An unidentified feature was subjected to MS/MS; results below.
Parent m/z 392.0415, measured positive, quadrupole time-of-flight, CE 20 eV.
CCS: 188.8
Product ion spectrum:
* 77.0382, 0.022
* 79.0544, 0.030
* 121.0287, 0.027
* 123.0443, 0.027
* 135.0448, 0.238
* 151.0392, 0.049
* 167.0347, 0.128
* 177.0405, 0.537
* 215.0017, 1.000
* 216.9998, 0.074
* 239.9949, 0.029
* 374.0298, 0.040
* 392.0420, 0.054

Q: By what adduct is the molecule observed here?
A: [M+H]+
Q: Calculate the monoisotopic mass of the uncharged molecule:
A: 391.0337
Q: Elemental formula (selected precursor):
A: C15H13F3NO6S+
Q: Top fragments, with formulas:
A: 374.0298 C15H11F3NO5S+, 151.0392 C8H7O3+
Q: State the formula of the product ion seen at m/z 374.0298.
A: C15H11F3NO5S+
Q: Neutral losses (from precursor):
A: H2O (water) to 374.0298
Q: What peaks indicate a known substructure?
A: 77.0382 = phenyl
Q: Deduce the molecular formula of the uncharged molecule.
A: C15H12F3NO6S
Q: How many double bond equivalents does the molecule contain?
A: 9
Q: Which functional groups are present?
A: carboxylic acid, methoxy, aniline nitrogen, sulfonamide, benzene ring, trifluoromethyl
Q: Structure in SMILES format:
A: COc1ccc(C(=O)O)cc1S(=O)(=O)Nc1ccccc1OC(F)(F)F
